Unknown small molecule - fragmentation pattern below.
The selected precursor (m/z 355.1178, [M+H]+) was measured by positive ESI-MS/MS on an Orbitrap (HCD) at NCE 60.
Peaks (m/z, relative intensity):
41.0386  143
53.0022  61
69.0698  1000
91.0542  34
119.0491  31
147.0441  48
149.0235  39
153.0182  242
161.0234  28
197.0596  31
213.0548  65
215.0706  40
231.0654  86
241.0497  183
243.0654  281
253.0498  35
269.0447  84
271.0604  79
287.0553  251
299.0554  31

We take [M+H]+, so the intact neutral weighs 355.1178 - 1.0073 = 354.1105 Da.
50 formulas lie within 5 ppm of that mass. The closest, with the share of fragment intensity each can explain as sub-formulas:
C11H20FN4O6P +0.2 ppm, 96%
C20H18O6 +0.5 ppm, 100%
C18H20F2O3S +1.1 ppm, 100%
C10H16F2N6O6 +1.7 ppm, 96%
Tied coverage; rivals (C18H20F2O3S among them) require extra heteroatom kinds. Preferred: C20H18O6, +0.5 ppm, RDBE 12.
Candidate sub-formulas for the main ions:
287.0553 C15H11O6+, loss of isoprene (C5H8)
269.0447 C15H9O5+, loss of C5H10O
243.0654 C14H11O4+, loss of C6H8O2
241.0497 C14H9O4+, loss of C6H10O2
153.0182 C7H5O4+, loss of C13H14O2; flavonoid A-ring RDA ion (1,3A+)
69.0698 C5H9+, loss of C15H10O6; prenyl cation
41.0386 C3H5+, loss of C17H14O6
Identified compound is Glycyrrhisoflavone; C20H18O6; CC(C)=CCc1cc(-c2coc3cc(O)cc(O)c3c2=O)cc(O)c1O
Natural-product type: Shikimates and Phenylpropanoids / Isoflavonoids / Isoflavones
